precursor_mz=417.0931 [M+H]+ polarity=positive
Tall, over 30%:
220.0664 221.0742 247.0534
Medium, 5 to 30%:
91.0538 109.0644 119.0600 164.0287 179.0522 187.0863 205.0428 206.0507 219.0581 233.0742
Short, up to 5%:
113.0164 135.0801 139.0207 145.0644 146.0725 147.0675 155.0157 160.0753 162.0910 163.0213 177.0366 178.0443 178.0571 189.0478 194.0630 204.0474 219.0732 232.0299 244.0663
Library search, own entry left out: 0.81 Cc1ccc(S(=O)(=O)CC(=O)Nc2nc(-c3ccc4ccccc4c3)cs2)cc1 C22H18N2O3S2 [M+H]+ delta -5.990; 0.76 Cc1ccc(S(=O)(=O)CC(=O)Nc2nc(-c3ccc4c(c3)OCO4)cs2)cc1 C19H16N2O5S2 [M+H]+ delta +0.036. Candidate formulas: C15H12F4N6O4 (+0.5 ppm), C20H20N2O4S2 (-1.5 ppm), C14H19F3N2O7S (-1.6 ppm), C13H17FN8O3S2 (+2.2 ppm), C21H21O5PS (+2.6 ppm); 136 CHNOPSFCl formulas within 5 ppm. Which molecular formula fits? C20H20N2O4S2. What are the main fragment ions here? 247.0534 C12H11N2O2S+; 221.0742 C11H13N2OS+; 220.0664 C11H12N2OS+; 219.0581 C11H11N2OS+; 206.0507 C10H10N2OS+; 205.0428 C10H9N2OS+; 109.0644 C7H9O+; 91.0538 C7H7+. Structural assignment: COc1ccc(-c2nc(NC(=O)CS(=O)(=O)c3ccc(C)cc3)sc2C)cc1. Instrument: Orbitrap ID-X. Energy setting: NCE 60.
